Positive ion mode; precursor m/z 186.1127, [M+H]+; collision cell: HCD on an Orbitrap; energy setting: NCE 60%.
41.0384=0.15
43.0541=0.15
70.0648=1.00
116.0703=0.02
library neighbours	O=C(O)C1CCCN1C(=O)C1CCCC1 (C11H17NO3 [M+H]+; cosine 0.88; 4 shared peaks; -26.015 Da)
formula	C9H15NO3
groups	carboxylic acid; amide; pyrrolidine
smiles	CC(C)C(=O)N1CCCC1C(=O)O
